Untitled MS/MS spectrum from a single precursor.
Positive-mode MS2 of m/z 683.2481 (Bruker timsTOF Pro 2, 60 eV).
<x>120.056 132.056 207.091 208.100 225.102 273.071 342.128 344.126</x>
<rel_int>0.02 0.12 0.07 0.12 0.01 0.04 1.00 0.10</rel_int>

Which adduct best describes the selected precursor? [2M+H]+
If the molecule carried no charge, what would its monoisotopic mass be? 341.1198
Which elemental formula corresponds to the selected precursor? C36H39N6O4S2+
What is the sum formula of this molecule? C18H19N3O2S
Give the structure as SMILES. Cc1ccc2nc(-c3cccc(S(=O)(=O)N4CCCC4)c3)cn2c1
